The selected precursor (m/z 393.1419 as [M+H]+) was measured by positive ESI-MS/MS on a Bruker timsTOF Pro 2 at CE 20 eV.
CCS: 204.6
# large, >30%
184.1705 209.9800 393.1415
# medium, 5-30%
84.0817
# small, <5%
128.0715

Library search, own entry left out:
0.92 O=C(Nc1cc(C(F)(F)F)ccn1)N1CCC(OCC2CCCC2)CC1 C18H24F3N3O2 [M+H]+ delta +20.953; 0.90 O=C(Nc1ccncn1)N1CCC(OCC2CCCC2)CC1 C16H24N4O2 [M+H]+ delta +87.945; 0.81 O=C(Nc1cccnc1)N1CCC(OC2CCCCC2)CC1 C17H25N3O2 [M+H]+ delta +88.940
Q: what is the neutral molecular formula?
C18H24N4O2S2
Precursor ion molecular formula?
C18H25N4O2S2+
Do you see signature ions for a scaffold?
84.0817 = tetrahydropyridinium (piperidine type)
Which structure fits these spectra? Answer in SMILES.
O=C(Nc1nnc(-c2ccsc2)s1)N1CCC(OCC2CCCC2)CC1
Best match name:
4-(cyclopentylmethoxy)-N-[5-(thiophen-3-yl)-1,3,4-thiadiazol-2-yl]piperidine-1-carboxamide
